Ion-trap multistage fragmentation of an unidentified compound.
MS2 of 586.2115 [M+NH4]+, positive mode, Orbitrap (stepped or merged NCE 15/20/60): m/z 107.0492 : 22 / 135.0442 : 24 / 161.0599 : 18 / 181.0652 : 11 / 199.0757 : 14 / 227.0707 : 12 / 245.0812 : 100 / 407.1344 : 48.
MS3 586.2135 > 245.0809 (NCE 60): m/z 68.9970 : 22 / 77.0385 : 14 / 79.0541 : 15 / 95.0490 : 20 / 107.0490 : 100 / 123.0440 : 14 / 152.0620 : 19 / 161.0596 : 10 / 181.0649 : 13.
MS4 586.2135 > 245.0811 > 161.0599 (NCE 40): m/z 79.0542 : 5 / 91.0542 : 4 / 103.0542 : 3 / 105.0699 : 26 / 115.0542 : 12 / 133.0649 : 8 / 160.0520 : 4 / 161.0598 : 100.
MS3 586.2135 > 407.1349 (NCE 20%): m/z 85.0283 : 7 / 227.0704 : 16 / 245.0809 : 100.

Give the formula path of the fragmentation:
C26H36NO14+ -(C12H23NO10)-> C14H13O4+ -(C4H4O2)-> C10H9O2+
C26H36NO14+ -(C6H13NO5)-> C20H23O9+
Provide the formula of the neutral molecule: C26H32O14. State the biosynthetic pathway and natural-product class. Shikimates and Phenylpropanoids / Stilbenoids / Monomeric stilbenes. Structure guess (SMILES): OCC1OC(Oc2cc(O)cc(C=Cc3ccc(OC4OC(CO)C(O)C(O)C4O)cc3O)c2)C(O)C(O)C1O. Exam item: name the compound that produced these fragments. Mulberroside A.
